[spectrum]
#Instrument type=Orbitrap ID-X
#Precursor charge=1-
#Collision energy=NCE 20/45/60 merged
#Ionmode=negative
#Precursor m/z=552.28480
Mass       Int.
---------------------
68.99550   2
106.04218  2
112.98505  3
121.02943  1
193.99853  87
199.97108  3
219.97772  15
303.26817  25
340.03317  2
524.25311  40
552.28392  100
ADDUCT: [M-H]-
NEUTRAL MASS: 553.2934
FORMULA: C31H43ClF3NO2
RDBE: 9
SMILES: CCCCCCCCCCCCCCCc1cccc(OCC)c1C(=O)Nc1ccc(Cl)c(C(F)(F)F)c1
NAME: CTPB
